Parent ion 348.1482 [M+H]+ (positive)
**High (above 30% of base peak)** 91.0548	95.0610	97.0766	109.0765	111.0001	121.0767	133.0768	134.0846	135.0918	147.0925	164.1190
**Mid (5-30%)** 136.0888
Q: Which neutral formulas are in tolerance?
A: C18H22ClN3O2 (+2.5 ppm), C16H18FN5O3 (+4.5 ppm), C10H27Cl2N7S (-4.7 ppm), C13H24F3NO4S (+9.0 ppm); 65 CHNOPSFCl formulas within 10 ppm
Q: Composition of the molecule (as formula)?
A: C18H22ClN3O2
Q: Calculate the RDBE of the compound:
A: 9
Q: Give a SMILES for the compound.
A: Cc1cc(C2CCCN(C(=O)C(C)Oc3ccccc3Cl)C2)n[nH]1
Q: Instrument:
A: Bruker timsTOF Pro 2
Q: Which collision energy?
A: 60 eV
Q: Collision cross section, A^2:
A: 174.4
